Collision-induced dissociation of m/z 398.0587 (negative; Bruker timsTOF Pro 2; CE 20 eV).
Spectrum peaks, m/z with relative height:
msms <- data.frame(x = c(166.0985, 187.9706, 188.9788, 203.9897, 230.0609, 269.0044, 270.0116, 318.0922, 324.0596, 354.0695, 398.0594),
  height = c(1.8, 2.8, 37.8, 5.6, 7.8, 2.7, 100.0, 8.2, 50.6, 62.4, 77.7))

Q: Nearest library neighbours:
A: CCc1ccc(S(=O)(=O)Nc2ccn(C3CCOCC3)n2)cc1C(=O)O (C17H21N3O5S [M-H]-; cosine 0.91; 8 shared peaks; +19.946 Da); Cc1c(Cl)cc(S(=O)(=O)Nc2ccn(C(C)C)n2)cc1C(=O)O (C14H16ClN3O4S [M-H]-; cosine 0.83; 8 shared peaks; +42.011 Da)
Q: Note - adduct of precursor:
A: [M-H]-
Q: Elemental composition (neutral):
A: C16H18ClN3O5S
Q: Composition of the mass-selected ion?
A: C16H17ClN3O5S-
Q: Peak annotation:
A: 354.0695 C15H17ClN3O3S-; 324.0596 C14H15ClN3O2S-; 270.0116 C10H9ClN3O2S-
Q: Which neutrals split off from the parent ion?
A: CO2 (carbon dioxide) to 354.0695
Q: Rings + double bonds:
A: 9
Q: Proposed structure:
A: S(=O)(=O)(Nc1ccn(C2CCOCC2)n1)c1cc(Cl)c(C)c(C(=O)O)c1
